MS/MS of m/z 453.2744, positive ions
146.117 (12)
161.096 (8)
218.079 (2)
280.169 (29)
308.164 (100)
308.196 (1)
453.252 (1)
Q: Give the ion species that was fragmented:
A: [M+H]+
Q: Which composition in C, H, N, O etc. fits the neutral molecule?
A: C27H36N2O4
Q: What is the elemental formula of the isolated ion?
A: C27H37N2O4+
Q: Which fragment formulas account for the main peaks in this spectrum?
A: 308.164 C20H22NO2+; 280.169 C19H22NO+; 161.096 C11H13O+; 146.117 C7H16NO2+
Q: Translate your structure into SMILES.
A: c1(C(=O)NC(Cc2ccccc2)C(=O)NC(CC(C)C)C(=O)OC)ccc(C(C)(C)C)cc1
Q: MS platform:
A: Orbitrap ID-X
Q: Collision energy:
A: 15% (normalized)
